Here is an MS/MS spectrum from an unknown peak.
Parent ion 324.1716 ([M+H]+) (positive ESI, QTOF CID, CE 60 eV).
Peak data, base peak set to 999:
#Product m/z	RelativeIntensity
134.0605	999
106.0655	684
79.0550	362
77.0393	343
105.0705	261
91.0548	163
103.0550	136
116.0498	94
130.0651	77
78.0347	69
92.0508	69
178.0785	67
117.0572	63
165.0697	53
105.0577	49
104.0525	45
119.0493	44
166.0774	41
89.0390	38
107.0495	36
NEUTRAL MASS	323.1634
PRECURSOR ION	C19H22N3O2+
FRAGMENTS	134.0605 C8H8NO+, 106.0655 C7H8N+, 79.0550 C6H7+
DIAGNOSTIC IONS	91.0548 = benzyl/tropylium; 77.0393 = phenyl
FORMULA	C19H21N3O2
RDBE	11
GROUPS	amide, lactam, tertiary amine, benzene ring, piperazine
SMILES	Cc1ccccc1C1C(=O)NCCN1Cc1cccc(C(N)=O)c1
